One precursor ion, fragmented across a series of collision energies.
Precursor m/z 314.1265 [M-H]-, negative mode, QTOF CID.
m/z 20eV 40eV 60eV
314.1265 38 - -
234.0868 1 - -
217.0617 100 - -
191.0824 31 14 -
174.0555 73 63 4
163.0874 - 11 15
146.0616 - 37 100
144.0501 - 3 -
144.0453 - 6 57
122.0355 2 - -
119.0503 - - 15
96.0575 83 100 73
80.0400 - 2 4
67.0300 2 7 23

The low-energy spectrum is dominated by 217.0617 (C11H9N2O3-), the high-energy spectrum by 146.0616 (C9H8NO-).
Fragments	217.0617 C11H9N2O3-; 191.0824 C10H11N2O2-; 174.0555 C10H8NO2-; 163.0874 C9H11N2O-; 146.0616 C9H8NO-; 144.0453 C9H6NO-; 119.0503 C8H7O-; 96.0575 C4H6N3-
Formula	C15H17N5O3
Smiles	c1(C(C)NC(=O)NCc2cc[nH]n2)ccc2c(c1)NC(=O)CO2
Name	1-[1-(3-oxo-3,4-dihydro-2H-1,4-benzoxazin-6-yl)ethyl]-3-[(1H-pyrazol-3-yl)methyl]urea
